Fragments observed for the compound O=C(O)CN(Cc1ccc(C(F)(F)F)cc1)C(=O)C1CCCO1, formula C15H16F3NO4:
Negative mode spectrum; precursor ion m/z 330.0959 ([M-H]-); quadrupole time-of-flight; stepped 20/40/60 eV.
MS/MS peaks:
m/z 113.061 33 / 145.027 66 / 159.043 999 / 214.049 61 / 238.085 34 / 268.096 242 / 286.106 78 / 330.096 769
